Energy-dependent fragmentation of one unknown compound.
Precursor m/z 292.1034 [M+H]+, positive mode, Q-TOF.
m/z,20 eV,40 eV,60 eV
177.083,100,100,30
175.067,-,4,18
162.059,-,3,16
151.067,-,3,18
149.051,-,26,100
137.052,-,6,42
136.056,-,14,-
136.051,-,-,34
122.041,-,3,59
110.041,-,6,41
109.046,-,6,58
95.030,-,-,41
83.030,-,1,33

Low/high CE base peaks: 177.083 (C10H10FN2+) / 149.051 (C8H6FN2+).
Q: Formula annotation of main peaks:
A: 177.083 C10H10FN2+; 175.067 C10H8FN2+; 162.059 C9H7FN2+; 151.067 C8H8FN2+; 149.051 C8H6FN2+; 137.052 C7H6FN2+; 109.046 C7H6F+
Q: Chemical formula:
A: C13H14FN5S
Q: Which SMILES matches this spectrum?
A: CCn1c(CSc2nncn2C)nc2cc(F)ccc21
